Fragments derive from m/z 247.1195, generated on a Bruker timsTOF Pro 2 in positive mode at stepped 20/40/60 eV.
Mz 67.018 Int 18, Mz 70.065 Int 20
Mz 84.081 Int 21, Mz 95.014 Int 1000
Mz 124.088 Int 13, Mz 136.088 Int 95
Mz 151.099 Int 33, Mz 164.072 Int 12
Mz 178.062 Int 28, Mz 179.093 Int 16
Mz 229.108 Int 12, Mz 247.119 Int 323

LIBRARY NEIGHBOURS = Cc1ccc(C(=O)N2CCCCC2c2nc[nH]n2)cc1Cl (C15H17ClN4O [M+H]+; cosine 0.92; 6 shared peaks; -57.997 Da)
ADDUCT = [M+H]+
FORMULA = C12H14N4O2
PRECURSOR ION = C12H15N4O2+
FRAGMENTS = 151.099 C7H11N4+, 136.088 C7H10N3+, 95.014 C5H3O2+
SMILES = O=C(c1ccoc1)N1CCCCC1c1nc[nH]n1
